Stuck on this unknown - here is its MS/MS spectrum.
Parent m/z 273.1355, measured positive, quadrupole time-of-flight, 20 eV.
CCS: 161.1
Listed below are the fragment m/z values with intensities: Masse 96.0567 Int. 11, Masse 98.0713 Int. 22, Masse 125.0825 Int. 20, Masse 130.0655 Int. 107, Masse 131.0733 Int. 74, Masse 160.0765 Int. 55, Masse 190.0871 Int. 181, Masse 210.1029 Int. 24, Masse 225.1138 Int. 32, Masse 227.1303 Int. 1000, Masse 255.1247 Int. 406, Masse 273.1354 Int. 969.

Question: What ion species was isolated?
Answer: [M+H]+
Question: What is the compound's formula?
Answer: C14H16N4O2
Question: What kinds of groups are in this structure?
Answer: carboxylic acid; tertiary amine; benzene ring
Question: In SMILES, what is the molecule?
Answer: Cc1n[nH]c(CN2Cc3ccccc3C(C(=O)O)C2)n1
